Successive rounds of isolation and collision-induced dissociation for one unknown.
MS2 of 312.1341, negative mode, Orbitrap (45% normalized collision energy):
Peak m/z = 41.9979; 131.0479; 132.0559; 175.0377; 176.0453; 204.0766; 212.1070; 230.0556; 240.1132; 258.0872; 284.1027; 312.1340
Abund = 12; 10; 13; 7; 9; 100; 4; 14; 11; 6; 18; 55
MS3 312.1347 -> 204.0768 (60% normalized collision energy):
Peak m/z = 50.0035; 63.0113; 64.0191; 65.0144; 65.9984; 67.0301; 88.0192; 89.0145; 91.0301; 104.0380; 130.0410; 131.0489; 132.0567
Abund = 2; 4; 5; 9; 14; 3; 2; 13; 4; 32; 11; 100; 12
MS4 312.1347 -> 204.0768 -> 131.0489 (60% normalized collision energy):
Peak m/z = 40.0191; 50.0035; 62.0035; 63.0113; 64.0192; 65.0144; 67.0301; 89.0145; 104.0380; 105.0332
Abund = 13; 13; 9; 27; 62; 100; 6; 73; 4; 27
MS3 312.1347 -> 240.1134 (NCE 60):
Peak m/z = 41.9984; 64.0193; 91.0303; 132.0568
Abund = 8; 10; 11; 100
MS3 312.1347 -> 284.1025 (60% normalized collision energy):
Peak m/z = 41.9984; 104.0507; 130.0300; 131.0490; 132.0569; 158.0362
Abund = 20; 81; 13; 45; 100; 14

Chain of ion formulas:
C17H18N3O3- -(C7H8O)-> C10H10N3O2- -(C3H5O2)-> C7H5N3-
C17H18N3O3- -(C3H4O2)-> C14H14N3O-
C17H18N3O3- -(C2H4)-> C15H14N3O3-
Question: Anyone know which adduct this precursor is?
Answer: [M-H]-
Question: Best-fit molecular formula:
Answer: C17H19N3O3
Question: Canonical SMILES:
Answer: CCOC(=O)c1cnn2ccc(NC(=O)C3CC=CCC3)cc12
